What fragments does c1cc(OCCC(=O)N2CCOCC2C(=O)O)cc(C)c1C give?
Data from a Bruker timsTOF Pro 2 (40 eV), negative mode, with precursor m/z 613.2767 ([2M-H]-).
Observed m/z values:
tall (30-100%)	184.062 [C8H10NO4-], 121.067 [C8H9O-]
medium (5-30%)	71.016, 306.136 [C16H20NO5-]
